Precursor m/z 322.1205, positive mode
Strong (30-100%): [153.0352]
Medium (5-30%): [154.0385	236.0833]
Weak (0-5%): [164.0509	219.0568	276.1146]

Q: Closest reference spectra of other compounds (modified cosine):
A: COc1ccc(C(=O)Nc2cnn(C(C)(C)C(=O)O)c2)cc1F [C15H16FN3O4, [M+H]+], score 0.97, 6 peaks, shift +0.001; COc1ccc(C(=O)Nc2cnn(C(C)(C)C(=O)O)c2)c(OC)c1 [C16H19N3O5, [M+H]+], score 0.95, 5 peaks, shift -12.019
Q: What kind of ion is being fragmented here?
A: [M+H]+
Q: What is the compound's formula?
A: C15H16FN3O4
Q: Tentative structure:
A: COc1ccc(C(=O)Nc2cnn(C(C)(C)C(=O)O)c2)c(F)c1
Q: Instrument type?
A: Bruker timsTOF Pro 2
Q: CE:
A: 40 eV
Q: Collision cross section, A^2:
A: 177.4
